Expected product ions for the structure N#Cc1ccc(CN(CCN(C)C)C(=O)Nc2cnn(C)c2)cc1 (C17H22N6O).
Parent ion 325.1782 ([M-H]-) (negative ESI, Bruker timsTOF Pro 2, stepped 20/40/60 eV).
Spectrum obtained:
ABUNDANT | 325.179; 102.035; 122.036
LESS ABUNDANT | 202.135; 107.013; 130.053; 253.097; 95.025; 157.041; 157.077
LOW ABUNDANCE | 116.051
